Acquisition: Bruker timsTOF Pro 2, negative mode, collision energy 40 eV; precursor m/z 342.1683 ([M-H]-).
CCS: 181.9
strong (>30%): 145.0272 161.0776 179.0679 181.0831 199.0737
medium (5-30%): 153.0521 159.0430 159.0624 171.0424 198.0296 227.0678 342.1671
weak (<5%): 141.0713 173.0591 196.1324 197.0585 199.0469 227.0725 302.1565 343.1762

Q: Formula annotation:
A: C18H24F3NO2
Q: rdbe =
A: 6
Q: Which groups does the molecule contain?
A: amide, benzene ring, trifluoromethyl
Q: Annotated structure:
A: CCC(Cc1ccc(C(F)(F)F)cc1)C(=O)NCC1CCCOC1
